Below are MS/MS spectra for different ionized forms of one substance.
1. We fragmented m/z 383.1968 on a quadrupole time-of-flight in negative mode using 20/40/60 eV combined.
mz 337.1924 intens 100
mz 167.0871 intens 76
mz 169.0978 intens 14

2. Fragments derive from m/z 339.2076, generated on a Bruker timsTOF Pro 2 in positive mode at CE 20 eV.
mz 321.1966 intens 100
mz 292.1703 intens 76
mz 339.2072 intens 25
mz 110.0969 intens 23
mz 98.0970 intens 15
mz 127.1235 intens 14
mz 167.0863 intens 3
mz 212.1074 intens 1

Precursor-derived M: 338.1986 from 383.1968 as [M+HCOO]-, 338.2003 from 339.2076 as [M+H]+.
FORMULA	C21H26N2O2
FRAGMENTS	from the [M+HCOO]- precursor, 337.1924 C21H25N2O2-, 169.0978 C8H13N2O2-, 167.0871 C13H11-
SMILES	CC(NC(=O)Cc1ccc(-c2ccccc2)cc1)C1(O)CCNCC1
